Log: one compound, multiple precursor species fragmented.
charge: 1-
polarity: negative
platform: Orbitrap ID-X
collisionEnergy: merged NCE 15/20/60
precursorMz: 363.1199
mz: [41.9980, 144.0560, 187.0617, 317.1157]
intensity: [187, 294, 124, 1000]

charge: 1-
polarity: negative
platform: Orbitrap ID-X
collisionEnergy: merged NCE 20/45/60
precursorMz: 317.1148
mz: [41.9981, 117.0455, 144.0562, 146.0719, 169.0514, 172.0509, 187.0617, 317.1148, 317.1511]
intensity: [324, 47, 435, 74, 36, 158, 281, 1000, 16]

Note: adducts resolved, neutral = 318.1217 from 363.1199 as [M+HCOO]-, 318.1221 from 317.1148 as [M-H]-.
{"formula": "C17H14N6O", "fragments": "from the [M-H]- precursor, 187.0617 C9H7N4O-, 172.0509 C9H6N3O-, 146.0719 C8H8N3-, 144.0562 C8H6N3-, 41.9981 CNO-", "smiles": "O=C(NCc1nc2ccccc2[nH]1)c1cc(-c2ccncc2)n[nH]1"}
